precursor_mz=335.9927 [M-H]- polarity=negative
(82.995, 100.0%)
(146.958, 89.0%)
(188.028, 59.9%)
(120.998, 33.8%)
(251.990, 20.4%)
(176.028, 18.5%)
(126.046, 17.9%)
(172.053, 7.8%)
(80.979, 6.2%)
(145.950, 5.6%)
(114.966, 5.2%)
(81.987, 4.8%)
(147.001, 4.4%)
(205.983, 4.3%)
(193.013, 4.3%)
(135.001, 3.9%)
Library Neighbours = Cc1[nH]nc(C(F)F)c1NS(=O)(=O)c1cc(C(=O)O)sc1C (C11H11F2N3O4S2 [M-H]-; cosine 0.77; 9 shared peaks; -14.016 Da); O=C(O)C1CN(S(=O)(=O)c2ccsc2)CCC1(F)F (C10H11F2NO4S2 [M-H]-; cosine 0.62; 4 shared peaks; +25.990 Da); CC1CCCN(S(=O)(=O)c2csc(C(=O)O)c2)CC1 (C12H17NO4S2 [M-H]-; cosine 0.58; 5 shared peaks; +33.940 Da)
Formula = C10H9F2N3O4S2
Fragments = 146.958 C4H3O2S2-; 126.046 C5H5FN3-; 80.979 C4HS-
Name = 4-{[3-(difluoromethyl)-5-methyl-1H-pyrazol-4-yl]sulfamoyl}thiophene-2-carboxylic acid
Smiles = Cc1[nH]nc(C(F)F)c1NS(=O)(=O)c1csc(C(=O)O)c1
Instrument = Bruker timsTOF Pro 2
Collision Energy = 40 eV
Ccs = 165.7
